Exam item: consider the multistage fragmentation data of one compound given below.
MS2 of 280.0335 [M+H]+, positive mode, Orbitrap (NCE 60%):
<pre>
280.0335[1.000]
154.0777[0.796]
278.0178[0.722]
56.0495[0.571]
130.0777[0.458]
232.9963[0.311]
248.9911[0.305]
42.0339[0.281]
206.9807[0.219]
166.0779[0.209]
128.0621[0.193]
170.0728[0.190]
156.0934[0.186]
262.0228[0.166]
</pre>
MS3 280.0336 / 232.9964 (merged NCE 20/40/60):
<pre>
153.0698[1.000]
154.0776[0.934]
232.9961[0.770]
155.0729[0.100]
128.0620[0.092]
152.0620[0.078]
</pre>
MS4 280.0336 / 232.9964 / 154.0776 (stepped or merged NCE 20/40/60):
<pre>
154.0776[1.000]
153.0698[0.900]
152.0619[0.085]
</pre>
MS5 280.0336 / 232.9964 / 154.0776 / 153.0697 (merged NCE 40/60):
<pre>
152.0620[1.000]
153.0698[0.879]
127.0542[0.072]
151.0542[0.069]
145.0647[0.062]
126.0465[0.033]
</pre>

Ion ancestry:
C13H15BrNO+, minus CH5NO gives C12H10Br+, minus Br gives C12H10+, minus H gives C12H9+
Formula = C13H14BrNO
Smiles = O=C1c2cc(Br)ccc2CC12CCNCC2
